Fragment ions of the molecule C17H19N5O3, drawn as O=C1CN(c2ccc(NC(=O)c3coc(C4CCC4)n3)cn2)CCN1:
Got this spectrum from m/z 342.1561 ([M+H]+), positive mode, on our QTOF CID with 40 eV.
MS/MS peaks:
96.045 [13]
124.076 [7]
150.056 [10]
160.051 [8]
162.067 [34]
231.088 [17]
243.089 [12]
255.088 [23]
257.104 [100]
259.119 [17]
271.120 [13]
283.119 [9]
285.135 [37]
286.134 [18]
314.162 [11]
